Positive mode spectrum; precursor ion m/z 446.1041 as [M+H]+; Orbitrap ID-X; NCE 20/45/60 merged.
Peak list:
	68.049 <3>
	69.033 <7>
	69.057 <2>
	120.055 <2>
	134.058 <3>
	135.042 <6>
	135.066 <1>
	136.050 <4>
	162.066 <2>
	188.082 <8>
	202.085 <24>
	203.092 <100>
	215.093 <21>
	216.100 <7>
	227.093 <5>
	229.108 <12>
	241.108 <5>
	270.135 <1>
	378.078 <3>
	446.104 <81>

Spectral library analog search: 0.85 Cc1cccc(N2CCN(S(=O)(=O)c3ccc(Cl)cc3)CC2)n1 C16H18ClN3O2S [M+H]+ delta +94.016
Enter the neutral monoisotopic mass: 445.0975
Which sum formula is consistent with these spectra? C20H20ClN5O3S
Note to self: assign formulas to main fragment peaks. 241.108 C13H13N4O+, 229.108 C12H13N4O+, 215.093 C11H11N4O+, 203.092 C10H11N4O+, 188.082 C10H10N3O+
Inferred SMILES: O=S(=O)(c1cccc(Cl)c1)N1CCN(c2ccc(-c3noc(C4CC4)n3)cn2)CC1
